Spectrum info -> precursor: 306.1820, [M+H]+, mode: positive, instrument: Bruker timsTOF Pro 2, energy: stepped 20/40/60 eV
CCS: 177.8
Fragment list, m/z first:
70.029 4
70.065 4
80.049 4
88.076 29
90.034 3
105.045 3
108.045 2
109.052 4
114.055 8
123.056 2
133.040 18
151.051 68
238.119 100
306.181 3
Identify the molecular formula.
C16H23N3O3
Putative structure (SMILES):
O=C(NCc1ccnc(OC2CCCC2)c1)N1CCOCC1
